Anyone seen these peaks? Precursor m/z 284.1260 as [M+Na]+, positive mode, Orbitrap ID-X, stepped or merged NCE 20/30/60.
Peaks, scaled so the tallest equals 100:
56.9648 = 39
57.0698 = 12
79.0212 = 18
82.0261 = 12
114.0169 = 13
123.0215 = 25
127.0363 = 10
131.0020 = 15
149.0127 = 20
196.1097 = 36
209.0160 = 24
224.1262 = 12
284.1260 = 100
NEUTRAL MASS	261.1365
PRECURSOR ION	C15H19NNaO3+
FRAGMENTS	196.1097 C12H15NNa+; 82.0261 C2H5NNaO+; 57.0698 C4H9+
DIAGNOSTIC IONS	57.0698 = butyl cation
FORMULA	C15H19NO3
RDBE	7
GROUPS	carboxylic acid, amide, benzene ring
SMILES	CC(=O)NC1(C(=O)O)CCC(c2ccccc2)CC1
